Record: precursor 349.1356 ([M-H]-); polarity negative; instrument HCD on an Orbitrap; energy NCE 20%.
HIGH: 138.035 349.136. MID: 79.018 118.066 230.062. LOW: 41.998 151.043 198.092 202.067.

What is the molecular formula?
C21H19FN2O2
Structure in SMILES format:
C(CNC(=O)c1cccc(F)c1)(c1ccco1)N1CCc2ccccc21
